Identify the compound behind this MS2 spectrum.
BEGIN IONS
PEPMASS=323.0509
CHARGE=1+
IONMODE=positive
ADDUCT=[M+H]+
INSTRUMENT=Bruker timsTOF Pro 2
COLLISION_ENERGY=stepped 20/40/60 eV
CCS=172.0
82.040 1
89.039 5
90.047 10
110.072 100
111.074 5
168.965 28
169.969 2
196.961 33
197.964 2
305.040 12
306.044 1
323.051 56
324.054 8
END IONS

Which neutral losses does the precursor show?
H2O (water) to 305.040
Which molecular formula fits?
C13H15BrN4O
List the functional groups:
amide; benzene ring; aryl bromide
What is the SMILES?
Cc1cc(Br)cc(C(=O)NCCc2nncn2C)c1
Give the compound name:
3-bromo-5-methyl-N-[2-(4-methyl-4H-1,2,4-triazol-3-yl)ethyl]benzamide
